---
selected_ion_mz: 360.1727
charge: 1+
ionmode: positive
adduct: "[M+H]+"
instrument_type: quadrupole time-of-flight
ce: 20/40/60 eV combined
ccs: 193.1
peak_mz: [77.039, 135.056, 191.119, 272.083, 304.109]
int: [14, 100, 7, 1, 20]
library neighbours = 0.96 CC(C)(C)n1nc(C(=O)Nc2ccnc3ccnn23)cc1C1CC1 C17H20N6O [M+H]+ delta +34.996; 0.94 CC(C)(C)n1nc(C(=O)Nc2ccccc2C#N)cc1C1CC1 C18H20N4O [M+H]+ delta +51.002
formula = C19H22FN3O3
diagnostic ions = 77.039 = phenyl
smiles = COC(=O)c1ccc(F)c(NC(=O)c2cc(C3CC3)n(C(C)(C)C)n2)c1
